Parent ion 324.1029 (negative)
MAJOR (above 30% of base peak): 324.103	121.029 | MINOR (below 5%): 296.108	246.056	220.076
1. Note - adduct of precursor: [M-H]-
2. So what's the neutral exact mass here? 325.1103
3. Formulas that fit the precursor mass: C14H25ClFNS2 (+0.2 ppm), C22H15NO2 (-0.3 ppm), C9H14F3N7O3 (-2.6 ppm), C12H21FNO6P (+3.5 ppm); 29 CHNOPSFCl formulas within 5 ppm
4. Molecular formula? C22H15NO2
5. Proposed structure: O=C(c1ccccc1)c1c(-c2ccccc2)[nH]c2ccccc2c1=O
6. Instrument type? Orbitrap ID-X
7. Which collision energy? merged NCE 20/60
